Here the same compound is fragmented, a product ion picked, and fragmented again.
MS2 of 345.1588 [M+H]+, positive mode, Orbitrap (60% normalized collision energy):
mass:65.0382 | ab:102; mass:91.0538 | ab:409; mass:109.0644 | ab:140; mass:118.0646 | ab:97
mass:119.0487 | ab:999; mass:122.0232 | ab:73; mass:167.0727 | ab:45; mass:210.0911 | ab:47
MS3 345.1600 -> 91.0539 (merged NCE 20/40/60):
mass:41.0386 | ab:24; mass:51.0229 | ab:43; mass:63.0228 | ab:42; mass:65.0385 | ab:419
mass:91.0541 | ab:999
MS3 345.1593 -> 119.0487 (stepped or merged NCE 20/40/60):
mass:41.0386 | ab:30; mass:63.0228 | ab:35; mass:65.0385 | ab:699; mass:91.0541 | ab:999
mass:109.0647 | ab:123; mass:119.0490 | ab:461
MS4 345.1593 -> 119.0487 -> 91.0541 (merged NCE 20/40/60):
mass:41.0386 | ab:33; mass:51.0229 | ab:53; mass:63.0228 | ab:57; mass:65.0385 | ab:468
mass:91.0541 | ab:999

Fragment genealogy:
C22H21N2O2+ -(C15H14N2O2)-> C7H7+
C22H21N2O2+ -(C14H14N2O)-> C8H7O+ -(CO)-> C7H7+
Q: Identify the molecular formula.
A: C22H20N2O2
Q: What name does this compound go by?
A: 5-(2-furyl)-1-(2-methylbenzoyl)-3-(4-methylphenyl)-4,5-dihydro-1H-pyrazole
Q: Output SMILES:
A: c1ccc(C(=O)N2N=C(c3ccc(C)cc3)CC2c2ccco2)c(C)c1
